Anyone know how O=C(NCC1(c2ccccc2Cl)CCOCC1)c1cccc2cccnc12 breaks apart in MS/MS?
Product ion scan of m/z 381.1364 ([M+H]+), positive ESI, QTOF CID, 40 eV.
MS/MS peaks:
strong (>30%): 156.045 [C10H6NO+]
medium (5-30%): 125.016 [C7H6Cl+] 128.050 [C9H6N+] 155.061 [C10H7N2+]
CCS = 190.0
